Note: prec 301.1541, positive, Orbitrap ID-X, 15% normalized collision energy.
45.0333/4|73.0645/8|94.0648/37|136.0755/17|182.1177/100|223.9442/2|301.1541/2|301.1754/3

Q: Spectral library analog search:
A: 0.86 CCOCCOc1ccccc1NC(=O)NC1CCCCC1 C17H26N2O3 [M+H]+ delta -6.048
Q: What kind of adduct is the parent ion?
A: [M+H]+
Q: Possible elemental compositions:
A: C15H22F2N2S (-1.2 ppm), C17H20N2O3 (-1.9 ppm), C12H20F4N2O2 (+2.4 ppm); 16 CHNOPSFCl formulas within 5 ppm
Q: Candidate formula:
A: C17H20N2O3
Q: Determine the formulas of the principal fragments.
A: 182.1177 C10H16NO2+; 136.0755 C8H10NO+; 94.0648 C6H8N+
Q: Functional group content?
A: urea; benzene ring
Q: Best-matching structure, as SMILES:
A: CCOCCOc1ccccc1NC(=O)Nc1ccccc1
